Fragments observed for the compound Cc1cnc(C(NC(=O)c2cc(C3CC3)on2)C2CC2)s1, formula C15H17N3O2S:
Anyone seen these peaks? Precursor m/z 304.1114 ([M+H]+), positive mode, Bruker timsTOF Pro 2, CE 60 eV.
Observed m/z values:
137.0299 = 100 (C7H7NS+)
150.0376 = 55 (C8H8NS+)
112.0219 = 30 (C5H6NS+)
136.0220 = 19 (C7H6NS+)
152.0533 = 18 (C8H10NS+)
73.0105 = 10
118.0658 = 9
104.0497 = 8
85.0107 = 6
149.0298 = 5 (C8H7NS+)
119.0728 = 5
Collision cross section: 173.3
